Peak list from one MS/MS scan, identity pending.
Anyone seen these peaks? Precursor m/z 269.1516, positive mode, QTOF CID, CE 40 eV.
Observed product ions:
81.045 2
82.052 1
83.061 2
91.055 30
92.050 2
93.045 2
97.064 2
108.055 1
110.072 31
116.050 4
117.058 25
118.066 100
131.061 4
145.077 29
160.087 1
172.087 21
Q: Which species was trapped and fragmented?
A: [M+H]+
Q: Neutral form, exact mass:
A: 268.1436
Q: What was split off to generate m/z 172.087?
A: C4H7N3
Q: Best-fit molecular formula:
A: C14H16N6
Q: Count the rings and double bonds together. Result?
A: 10
Q: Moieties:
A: aniline nitrogen; benzene ring; pyrazole
Q: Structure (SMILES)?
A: Cc1cc(CNc2ccn(C)n2)ccc1-n1cncn1
